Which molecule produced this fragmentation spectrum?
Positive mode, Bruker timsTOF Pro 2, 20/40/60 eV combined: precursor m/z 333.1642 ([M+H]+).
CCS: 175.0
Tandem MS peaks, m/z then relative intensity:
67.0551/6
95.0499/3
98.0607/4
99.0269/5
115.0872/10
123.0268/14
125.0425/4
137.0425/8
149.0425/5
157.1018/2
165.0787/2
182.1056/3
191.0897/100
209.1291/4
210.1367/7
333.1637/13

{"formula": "C18H24N2O2S", "smiles": "Cc1ccc(SC2(C(=O)NC3CCC(=O)NC3)CCCC2)cc1"}
